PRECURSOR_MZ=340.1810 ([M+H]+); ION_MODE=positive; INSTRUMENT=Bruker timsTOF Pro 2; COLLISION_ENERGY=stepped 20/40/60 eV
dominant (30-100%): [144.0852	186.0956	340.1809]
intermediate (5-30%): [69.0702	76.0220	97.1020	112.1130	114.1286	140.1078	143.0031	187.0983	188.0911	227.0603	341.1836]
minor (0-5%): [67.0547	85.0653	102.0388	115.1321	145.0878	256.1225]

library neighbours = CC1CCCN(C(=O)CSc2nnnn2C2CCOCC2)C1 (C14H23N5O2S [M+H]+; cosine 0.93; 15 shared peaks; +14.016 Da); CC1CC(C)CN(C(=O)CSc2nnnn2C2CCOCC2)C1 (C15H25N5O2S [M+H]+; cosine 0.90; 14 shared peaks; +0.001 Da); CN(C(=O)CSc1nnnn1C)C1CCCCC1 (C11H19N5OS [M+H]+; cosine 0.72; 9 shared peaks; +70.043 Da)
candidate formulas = C15H31ClNO3P (+2.1 ppm), C13H30N3O3PS (-2.4 ppm), C15H25N5O2S (+2.4 ppm), C13H27FN3O4P (+4.1 ppm), C22H26ClN (-4.9 ppm); 33 CHNOPSFCl formulas within 10 ppm
formula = C15H25N5O2S
fragments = 227.0603 C8H11N4O2S+, 186.0956 C9H16NOS+, 144.0852 C7H14NS+, 143.0031 C3H3N4OS+, 140.1078 C8H14NO+, 114.1286 C7H16N+, 112.1130 C7H14N+, 69.0702 C5H9+
smiles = C1(C)CCCC(C)N1C(=O)CSc1nnnn1C1CCOCC1
